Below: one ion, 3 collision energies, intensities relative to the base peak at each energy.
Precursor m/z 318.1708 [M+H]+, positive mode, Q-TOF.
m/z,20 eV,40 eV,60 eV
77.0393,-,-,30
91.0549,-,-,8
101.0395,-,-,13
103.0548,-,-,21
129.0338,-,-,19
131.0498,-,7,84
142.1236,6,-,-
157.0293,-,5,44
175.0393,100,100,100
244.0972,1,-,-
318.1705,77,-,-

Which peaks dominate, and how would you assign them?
175.0393 C10H7O3+, 157.0293 C10H5O2+, 131.0498 C9H7O+, 129.0338 C9H5O+, 103.0548 C8H7+, 101.0395 C8H5+, 77.0393 C6H5+
Molecular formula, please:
C18H23NO4
Structure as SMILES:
CC(C)COC1CCN(Cc2ccc3oc(C(=O)O)cc3c2)C1
